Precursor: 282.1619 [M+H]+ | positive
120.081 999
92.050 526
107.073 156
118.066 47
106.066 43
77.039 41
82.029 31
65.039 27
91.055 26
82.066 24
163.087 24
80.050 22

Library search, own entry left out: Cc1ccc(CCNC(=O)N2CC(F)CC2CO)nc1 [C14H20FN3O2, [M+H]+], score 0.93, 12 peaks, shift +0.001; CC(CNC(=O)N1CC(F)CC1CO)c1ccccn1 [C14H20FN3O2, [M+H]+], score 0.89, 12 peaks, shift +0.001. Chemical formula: C14H20FN3O2. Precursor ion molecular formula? C14H21FN3O2+. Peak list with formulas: 120.081 C8H10N+, 107.073 C7H9N+, 92.050 C6H6N+. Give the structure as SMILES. Cc1cccnc1CCNC(=O)N1CC(F)CC1CO. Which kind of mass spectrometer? Bruker timsTOF Pro 2. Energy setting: 60 eV. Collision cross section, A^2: 165.1.
